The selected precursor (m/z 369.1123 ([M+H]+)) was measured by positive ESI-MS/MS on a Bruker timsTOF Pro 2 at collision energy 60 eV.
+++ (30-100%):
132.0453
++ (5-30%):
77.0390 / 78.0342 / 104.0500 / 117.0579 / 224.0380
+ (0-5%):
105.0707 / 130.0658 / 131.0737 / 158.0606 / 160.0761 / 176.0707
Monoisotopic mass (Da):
368.1042
Deduce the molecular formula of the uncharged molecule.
C16H20N2O6S
Name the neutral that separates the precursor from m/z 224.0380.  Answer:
C6H11NO3
Does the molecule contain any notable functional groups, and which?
carboxylic acid, amide, aniline nitrogen, sulfonamide, benzene ring, morpholine
Compound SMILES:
O=C(O)CC1CN(C(=O)c2ccc(N3CCCS3(=O)=O)cc2)CCO1
